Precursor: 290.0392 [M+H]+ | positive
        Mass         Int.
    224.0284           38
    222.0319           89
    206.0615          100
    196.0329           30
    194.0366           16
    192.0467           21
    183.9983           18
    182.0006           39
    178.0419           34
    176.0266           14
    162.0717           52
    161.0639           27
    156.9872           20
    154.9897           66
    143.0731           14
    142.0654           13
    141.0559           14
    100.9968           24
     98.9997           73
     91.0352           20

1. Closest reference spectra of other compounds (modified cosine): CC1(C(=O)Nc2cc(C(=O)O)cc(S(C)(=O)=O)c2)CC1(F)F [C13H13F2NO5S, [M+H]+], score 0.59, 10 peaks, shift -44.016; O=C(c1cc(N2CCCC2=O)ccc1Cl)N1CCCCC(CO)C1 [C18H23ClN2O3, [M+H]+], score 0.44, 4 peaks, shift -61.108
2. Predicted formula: C12H10ClF2NO3
3. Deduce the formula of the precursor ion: C12H11ClF2NO3+
4. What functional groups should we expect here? carboxylic acid; amide; benzene ring; aryl chloride
5. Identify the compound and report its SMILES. CC1(C(=O)Nc2ccc(Cl)c(C(=O)O)c2)CC1(F)F
6. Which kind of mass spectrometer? Bruker timsTOF Pro 2
7. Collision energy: 40 eV
8. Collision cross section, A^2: 163.8
